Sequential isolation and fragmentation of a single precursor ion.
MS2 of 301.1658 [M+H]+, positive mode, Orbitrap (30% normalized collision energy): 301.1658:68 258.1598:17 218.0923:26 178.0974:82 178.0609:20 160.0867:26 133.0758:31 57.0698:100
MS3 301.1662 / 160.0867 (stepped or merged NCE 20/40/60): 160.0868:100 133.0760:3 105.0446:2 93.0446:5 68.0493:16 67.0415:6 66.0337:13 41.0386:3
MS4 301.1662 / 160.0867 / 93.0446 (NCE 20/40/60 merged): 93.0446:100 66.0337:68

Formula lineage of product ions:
C16H21N4O2+, minus C7H11NO2 gives C9H10N3+, minus C4H5N gives C5H5N2+
FORMULA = C16H20N4O2
SMILES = Cc1cc(C(=O)Nc2cc(C(C)(C)C)no2)nc(C2CC2)n1
NAME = N-(3-Tert-butyl-1,2-oxazol-5-yl)-2-cyclopropyl-6-methylpyrimidine-4-carboxamide
